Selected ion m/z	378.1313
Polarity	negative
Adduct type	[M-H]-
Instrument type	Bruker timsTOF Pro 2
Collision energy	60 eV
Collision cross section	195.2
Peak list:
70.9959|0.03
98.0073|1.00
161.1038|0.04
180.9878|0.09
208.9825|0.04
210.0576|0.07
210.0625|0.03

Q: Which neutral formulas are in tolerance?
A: C18H25N3O2S2 (-0.6 ppm), C13H26ClF3N3O2P (-4.6 ppm), C19H15F2N7 (+7.6 ppm); 107 CHNOPSFCl formulas within 10 ppm
Q: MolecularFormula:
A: C18H25N3O2S2
Q: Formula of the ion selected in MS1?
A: C18H24N3O2S2-
Q: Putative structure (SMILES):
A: CCC(C)(NS(=O)(=O)c1ccc2c(c1)N(C)CCC2)c1nc(C)cs1
Q: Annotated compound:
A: 1-methyl-N-[2-(4-methyl-1,3-thiazol-2-yl)butan-2-yl]-1,2,3,4-tetrahydroquinoline-7-sulfonamide
